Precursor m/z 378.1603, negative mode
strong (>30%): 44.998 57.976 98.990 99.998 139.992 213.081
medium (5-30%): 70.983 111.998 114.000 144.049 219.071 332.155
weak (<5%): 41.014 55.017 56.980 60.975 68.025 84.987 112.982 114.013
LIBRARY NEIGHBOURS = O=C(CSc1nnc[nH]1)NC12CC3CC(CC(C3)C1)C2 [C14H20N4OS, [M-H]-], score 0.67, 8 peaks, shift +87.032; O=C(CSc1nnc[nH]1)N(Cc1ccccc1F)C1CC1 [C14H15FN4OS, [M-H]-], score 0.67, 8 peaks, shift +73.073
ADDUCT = [M+HCOO]-
NEUTRAL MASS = 333.1623
FORMULA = C16H23N5OS
SMILES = Cc1ccc(CNn2cnnc2SCC(=O)NC(C)(C)C)cc1
INSTRUMENT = Orbitrap ID-X, MSn scans merged into one pseudo-MS2
COLLISION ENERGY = merged NCE 15/20/40/60
